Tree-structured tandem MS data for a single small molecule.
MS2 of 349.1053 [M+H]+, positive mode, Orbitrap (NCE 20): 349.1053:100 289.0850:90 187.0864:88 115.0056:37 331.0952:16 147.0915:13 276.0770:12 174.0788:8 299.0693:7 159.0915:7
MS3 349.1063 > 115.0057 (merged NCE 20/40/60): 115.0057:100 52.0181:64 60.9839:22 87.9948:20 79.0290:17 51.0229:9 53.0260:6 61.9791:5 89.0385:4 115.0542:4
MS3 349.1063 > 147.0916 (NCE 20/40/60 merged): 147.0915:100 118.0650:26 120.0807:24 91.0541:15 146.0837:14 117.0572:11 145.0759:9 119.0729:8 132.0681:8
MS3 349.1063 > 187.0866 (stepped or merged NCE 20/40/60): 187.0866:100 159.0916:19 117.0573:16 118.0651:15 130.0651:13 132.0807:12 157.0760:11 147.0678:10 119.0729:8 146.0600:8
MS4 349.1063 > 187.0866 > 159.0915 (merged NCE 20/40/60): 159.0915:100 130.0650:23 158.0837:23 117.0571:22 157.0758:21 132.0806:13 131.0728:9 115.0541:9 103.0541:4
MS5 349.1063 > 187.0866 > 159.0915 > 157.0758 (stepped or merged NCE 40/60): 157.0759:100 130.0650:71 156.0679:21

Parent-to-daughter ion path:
C16H18ClN4O3+ -(C12H14N2O3)-> C4H4ClN2+
C16H18ClN4O3+ -(C7H7ClN2O3)-> C9H11N2+
C16H18ClN4O3+ -(C5H7ClN2O2)-> C11H11N2O+ -(CO)-> C10H11N2+ -(H2)-> C10H9N2+
1. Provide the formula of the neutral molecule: C16H17ClN4O3
2. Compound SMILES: COCC(=O)N1CCc2cc(NC(=O)Cn3cc(Cl)cn3)ccc21
